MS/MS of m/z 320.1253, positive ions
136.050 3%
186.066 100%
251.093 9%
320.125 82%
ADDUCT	[M+H]+
FORMULA	C16H13N7O
PRECURSOR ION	C16H14N7O+
FRAGMENTS	251.093 C14H11N4O+, 186.066 C10H8N3O+
SMILES	O=C(Nc1ccnc2ccnn12)c1ccc(Cn2cncn2)cc1
INSTRUMENT	Orbitrap ID-X
COLLISION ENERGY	NCE 15%
